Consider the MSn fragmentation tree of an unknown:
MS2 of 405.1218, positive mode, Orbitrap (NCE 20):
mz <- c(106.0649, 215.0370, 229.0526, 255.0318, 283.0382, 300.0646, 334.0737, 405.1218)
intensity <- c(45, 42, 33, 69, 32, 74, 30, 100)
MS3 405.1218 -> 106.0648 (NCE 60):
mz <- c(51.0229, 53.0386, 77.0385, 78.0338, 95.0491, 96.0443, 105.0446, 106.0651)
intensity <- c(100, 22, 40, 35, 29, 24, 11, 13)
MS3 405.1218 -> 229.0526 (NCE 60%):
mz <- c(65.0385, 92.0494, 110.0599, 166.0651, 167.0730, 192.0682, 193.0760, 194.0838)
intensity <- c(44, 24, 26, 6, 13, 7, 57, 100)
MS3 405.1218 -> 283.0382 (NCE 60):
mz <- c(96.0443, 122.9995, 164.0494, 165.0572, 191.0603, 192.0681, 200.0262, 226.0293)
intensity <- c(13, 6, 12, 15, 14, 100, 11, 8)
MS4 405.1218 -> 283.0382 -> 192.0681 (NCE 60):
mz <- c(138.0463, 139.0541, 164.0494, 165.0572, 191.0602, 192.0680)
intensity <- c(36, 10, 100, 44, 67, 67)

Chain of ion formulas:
C21H18ClN6O+ -(C14H10ClN5O)-> C7H8N+
C21H18ClN6O+ -(C7H10N2)-> C14H8ClN4O+
Which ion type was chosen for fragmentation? [M+H]+
Formula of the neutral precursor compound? C21H17ClN6O
Write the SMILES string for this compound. CC(NC(=O)c1nnn(-c2ccccc2Cl)c1-c1ccccn1)c1cccnc1
